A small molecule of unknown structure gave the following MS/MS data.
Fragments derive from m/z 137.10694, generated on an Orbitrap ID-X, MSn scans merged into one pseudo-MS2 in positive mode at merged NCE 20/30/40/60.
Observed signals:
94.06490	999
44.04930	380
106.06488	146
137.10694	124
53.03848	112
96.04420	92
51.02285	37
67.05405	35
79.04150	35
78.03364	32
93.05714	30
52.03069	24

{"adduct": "[M+H]+", "formula": "C8H12N2", "smiles": "CNCCc1ccccn1", "name": "betahistine"}
